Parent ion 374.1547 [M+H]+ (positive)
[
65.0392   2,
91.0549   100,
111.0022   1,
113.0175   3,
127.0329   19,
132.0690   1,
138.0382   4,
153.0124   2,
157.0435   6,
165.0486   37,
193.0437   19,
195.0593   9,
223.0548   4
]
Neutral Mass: 373.1460
Formula: C19H23N3O3S
Precursor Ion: C19H24N3O3S+
Fragments: 195.0593 C9H11N2OS+, 193.0437 C9H9N2OS+, 165.0486 C8H9N2S+, 157.0435 C6H9N2OS+, 127.0329 C5H7N2S+, 91.0549 C7H7+
Smiles: O=C(CC1CN(Cc2ccccc2)CCO1)Nc1nc2c(s1)COCC2
Instrument: Bruker timsTOF Pro 2
Collision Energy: 60 eV
